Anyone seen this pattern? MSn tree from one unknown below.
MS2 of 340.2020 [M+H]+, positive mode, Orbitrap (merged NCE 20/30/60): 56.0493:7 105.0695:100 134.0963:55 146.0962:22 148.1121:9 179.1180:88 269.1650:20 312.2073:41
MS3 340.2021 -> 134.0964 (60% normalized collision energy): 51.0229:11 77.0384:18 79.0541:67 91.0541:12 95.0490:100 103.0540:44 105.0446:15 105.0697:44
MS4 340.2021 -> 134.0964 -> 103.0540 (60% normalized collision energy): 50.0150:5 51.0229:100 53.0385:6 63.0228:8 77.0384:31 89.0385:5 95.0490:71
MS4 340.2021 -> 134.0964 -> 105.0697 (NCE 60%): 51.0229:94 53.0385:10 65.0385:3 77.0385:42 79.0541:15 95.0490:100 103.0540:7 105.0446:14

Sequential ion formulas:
C20H26N3O2+ -(C11H14N2O2)-> C9H12N+ -(CH5N)-> C8H7+
C20H26N3O2+ -(C11H14N2O2)-> C9H12N+ -(CH3N)-> C8H9+
Q: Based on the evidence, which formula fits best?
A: C20H25N3O2
Q: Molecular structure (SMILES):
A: O=C1NCCCN(Cc2noc3c2CCCC3)C1Cc1ccccc1
